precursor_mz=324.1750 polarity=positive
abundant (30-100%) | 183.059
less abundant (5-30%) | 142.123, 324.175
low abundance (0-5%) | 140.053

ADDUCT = [M+H]+
CANDIDATE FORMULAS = C21H22FNO (-2.5 ppm), C15H30ClNO2S (-2.6 ppm), C16H25N3O2S (+3.0 ppm); 28 CHNOPSFCl formulas within 10 ppm
FORMULA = C16H25N3O2S
FRAGMENTS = 183.059 C8H11N2OS+; 142.123 C8H16NO+
SMILES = CCc1cnc(CCNC(=O)N2CCOC3(CCCC3)C2)s1
INSTRUMENT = Bruker timsTOF Pro 2
COLLISION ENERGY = 20 eV
